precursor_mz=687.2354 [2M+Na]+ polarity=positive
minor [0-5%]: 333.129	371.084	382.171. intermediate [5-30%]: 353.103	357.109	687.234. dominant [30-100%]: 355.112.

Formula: C14H24N2O3S2
Instrument: Bruker timsTOF Pro 2
Collision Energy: 20 eV
Ccs: 252.3
